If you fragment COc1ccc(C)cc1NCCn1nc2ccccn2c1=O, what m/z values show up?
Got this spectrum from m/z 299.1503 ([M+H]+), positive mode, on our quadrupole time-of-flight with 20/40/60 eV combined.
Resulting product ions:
> 30 % | 93.045 134.061 162.067 164.108 299.151
5–30 % | 78.034 117.058 122.061 132.081 133.088 137.084
